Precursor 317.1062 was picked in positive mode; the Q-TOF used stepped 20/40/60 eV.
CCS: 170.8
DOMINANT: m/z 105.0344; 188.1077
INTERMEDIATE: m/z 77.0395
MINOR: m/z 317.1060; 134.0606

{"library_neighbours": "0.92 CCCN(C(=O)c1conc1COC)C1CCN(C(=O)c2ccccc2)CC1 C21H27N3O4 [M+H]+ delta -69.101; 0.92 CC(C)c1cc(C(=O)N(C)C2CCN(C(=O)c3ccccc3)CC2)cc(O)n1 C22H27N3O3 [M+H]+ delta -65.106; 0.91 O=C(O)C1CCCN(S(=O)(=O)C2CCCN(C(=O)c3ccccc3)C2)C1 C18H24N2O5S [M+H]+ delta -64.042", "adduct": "[M+H]+", "neutral_mass": "316.0979", "candidate_formulas": "C10H17ClN8S (+1.2 ppm), C16H22Cl2O2 (-2.4 ppm), C17H17ClN2O2 (+3.4 ppm), C12H17ClF4N2O (+7.5 ppm), C14H18ClF5 (-8.8 ppm); 60 CHNOPSFCl formulas within 10 ppm", "formula": "C17H17ClN2O2", "fragments": "188.1077 C12H14NO+; 105.0344 C7H5O+; 77.0395 C6H5+", "rdbe": "10", "name": "2-[(1-benzoylpiperidin-3-yl)oxy]-5-chloropyridine", "smiles": "O=C(c1ccccc1)N1CCCC(Oc2ccc(Cl)cn2)C1"}
